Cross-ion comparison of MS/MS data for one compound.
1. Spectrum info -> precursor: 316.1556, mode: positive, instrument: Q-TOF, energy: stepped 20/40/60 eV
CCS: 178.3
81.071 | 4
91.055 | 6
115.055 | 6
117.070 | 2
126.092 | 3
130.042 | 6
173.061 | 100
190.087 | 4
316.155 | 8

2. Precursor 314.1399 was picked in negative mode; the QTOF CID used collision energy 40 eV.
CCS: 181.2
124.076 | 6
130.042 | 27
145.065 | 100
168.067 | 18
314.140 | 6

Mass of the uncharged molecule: 315.1483 from 316.1556 as [M+H]+; 315.1472 from 314.1399 as [M-H]-.
1. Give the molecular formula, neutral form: C18H21NO4
2. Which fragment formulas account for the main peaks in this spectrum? from the [M-H]- precursor, 168.067 C8H10NO3-, 145.065 C10H9O-, 130.042 C9H6O-, 124.076 C7H10NO-
3. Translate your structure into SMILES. CCc1ccc2occ(C(=O)NC3CCC(C(=O)O)CC3)c2c1
